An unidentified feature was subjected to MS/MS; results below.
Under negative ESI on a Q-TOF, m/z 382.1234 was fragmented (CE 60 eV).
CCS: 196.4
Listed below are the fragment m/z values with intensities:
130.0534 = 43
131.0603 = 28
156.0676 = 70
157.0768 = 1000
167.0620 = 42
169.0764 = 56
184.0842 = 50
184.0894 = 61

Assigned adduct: [M-H]-. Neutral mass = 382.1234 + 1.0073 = 383.1307 Da.
112 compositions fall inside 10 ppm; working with C20H21N3O3S (+0.8 ppm; RDBE 12).
Assigned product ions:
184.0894 C11H10N3-, loss of C9H10O3S
169.0764 C11H9N2-, loss of C9H11NO3S
167.0620 C11H7N2-, loss of C9H13NO3S
157.0768 C10H9N2-, loss of C10H11NO3S
130.0534 C8H6N2-, loss of C12H14NO3S
Likely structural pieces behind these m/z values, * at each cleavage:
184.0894 *N1CCCC1c1nc2ccccc2[nH]1
169.0764 *CCCC(*)c1nc2ccccc2[nH]1
157.0768 *CCC(*)c1nc2ccccc2[nH]1
130.0534 *C(*)c1nc2ccccc2[nH]1
Compound: CS(=O)(=O)Cc1cccc(C(=O)N2CCCC2c2nc3ccccc3[nH]2)c1; Formula: C20H21N3O3S
